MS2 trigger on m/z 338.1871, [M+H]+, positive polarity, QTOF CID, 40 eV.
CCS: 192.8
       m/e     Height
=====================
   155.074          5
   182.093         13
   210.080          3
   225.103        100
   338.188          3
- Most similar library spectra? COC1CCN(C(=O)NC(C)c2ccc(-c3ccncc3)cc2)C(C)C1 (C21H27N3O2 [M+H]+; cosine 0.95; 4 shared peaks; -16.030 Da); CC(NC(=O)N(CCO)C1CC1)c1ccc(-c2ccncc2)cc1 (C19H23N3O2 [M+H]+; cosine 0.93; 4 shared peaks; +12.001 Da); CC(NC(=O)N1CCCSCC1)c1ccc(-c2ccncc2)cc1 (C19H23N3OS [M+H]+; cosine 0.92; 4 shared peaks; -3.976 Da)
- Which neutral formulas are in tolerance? C20H23N3O2 (+2.4 ppm), C17H27N3O2S (-7.6 ppm), C17H24F5N (-9.1 ppm); 30 CHNOPSFCl formulas within 10 ppm
- So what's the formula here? C20H23N3O2
- Annotate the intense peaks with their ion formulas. 225.103 C14H13N2O+, 210.080 C13H10N2O+, 155.074 C11H9N+
- Deduced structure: CC(NC(=O)C1CCCN(C)C1=O)c1ccc(-c2ccncc2)cc1
